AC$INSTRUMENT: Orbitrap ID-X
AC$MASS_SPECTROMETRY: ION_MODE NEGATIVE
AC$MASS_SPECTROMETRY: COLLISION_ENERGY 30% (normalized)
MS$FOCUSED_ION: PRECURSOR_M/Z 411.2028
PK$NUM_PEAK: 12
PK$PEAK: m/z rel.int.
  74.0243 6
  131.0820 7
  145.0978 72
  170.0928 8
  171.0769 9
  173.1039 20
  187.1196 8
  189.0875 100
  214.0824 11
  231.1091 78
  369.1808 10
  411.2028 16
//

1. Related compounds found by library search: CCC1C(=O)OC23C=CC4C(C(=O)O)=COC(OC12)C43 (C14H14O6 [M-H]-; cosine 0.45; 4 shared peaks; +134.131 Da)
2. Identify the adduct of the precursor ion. [M-H]-
3. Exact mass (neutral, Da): 412.2111
4. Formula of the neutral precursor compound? C22H28N4O4
5. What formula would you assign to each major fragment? 231.1091 C8H15N4O4-; 214.0824 C8H12N3O4-; 187.1196 C7H15N4O2-; 173.1039 C6H13N4O2-; 171.0769 C7H11N2O3-; 170.0928 C7H12N3O2-; 145.0978 C6H13N2O2-; 74.0243 C2H4NO2-
6. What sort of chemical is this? Benzene and substituted derivatives / Diphenylmethanes
7. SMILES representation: NC(N)=NCCCC(NC(=O)COCC(c1ccccc1)c1ccccc1)C(=O)O
